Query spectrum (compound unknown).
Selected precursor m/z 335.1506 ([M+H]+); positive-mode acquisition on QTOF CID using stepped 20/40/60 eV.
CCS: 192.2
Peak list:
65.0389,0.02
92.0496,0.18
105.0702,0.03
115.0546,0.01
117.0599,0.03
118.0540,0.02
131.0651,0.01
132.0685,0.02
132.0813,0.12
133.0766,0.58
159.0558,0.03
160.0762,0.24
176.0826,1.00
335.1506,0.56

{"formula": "C19H18N4O2", "smiles": "Cc1ccc2ncc(C(=O)NC(C)c3ccc4c(c3)CC(=O)N4)n2c1", "name": "6-methyl-N-[1-(2-oxo-2,3-dihydro-1H-indol-5-yl)ethyl]imidazo[1,2-a]pyridine-3-carboxamide"}
